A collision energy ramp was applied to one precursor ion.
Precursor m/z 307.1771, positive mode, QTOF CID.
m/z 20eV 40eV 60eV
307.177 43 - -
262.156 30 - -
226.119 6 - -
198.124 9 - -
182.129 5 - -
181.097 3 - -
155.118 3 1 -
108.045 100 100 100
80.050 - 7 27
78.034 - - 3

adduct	[M+H]+
fragments	262.156 C14H20N3O2+, 108.045 C6H6NO+, 80.050 C5H6N+
formula	C15H22N4O3
smiles	Cn1cccc1C(=O)N1CCN(C2(C(N)=O)CCOC2)CC1
